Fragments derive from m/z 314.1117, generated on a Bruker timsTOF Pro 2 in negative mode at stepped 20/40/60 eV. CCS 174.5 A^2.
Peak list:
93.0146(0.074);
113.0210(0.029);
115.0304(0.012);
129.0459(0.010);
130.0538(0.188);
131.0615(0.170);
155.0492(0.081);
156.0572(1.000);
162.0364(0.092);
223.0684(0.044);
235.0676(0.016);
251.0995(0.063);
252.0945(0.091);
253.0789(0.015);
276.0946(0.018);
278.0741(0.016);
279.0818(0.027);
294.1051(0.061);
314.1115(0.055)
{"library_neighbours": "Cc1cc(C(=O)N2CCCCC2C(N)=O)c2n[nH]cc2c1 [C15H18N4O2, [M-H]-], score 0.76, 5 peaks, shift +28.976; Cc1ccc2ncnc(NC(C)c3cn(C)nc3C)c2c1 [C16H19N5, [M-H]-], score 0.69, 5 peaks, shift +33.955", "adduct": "[M-H]-", "neutral_mass": "315.1183", "candidate_formulas": "C12H27ClNO2PS (+0.4 ppm), C17H15F2N3O (+2.1 ppm), C12H15F6N3 (+6.2 ppm); 42 CHNOPSFCl formulas within 10 ppm", "formula": "C17H15F2N3O", "fragments": "294.1051 C17H13FN3O-, 252.0945 C15H11FN3-, 162.0364 C9H5FNO-, 156.0572 C9H6N3-, 131.0615 C8H7N2-, 130.0538 C8H6N2-, 93.0146 C6H2F-", "rdbe": "11", "smiles": "CC(NC(=O)c1ccc2cncn2c1C)c1ccc(F)cc1F"}
